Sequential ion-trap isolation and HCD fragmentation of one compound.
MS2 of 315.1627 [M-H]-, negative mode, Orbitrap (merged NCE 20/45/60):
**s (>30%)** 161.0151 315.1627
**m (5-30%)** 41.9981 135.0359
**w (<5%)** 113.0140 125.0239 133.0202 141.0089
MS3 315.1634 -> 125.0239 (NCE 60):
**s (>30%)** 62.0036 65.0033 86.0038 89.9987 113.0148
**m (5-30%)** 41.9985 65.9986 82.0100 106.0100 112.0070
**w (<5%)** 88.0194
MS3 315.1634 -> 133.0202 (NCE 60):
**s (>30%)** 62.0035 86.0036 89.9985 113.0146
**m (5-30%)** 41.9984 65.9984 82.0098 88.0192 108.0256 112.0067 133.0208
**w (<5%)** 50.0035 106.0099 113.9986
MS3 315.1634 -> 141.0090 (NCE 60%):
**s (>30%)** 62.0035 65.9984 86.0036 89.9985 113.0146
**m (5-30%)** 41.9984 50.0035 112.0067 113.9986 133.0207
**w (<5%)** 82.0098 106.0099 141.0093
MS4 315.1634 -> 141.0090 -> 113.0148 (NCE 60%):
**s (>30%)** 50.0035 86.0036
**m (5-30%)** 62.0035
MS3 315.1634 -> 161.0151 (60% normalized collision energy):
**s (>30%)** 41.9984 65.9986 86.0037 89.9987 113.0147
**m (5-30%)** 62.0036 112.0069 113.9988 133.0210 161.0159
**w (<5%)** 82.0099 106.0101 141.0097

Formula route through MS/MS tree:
C17H20FN4O- -(C10H18N2O)-> C7H2FN2-
C17H20FN4O- -(C9H19FN2)-> C8HN2O- -(CO)-> C7HN2-
C17H20FN4O- -(C9H18N2)-> C8H2FN2O-
{"formula": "C17H21FN4O", "smiles": "N#Cc1cc(NC(=O)N2CCC(CN3CCCC3)C2)ccc1F"}
